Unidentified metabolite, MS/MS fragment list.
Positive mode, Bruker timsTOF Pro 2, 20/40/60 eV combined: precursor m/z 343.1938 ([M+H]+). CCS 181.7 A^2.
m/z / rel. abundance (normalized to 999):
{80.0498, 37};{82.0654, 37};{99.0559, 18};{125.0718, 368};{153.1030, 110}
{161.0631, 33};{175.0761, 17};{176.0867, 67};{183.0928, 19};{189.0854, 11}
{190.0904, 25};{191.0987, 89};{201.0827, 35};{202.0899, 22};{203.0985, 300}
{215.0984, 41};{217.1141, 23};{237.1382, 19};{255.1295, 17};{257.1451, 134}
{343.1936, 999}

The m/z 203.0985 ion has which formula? C12H12FN2+. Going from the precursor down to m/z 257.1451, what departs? C3H6N2O. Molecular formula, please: C19H23FN4O. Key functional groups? aniline nitrogen; urea; benzene ring; pyridine; piperidine; aryl fluoride. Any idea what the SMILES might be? Cc1nc2ccc(F)cc2c(N2CCC(N3CCNC3=O)CC2)c1C.
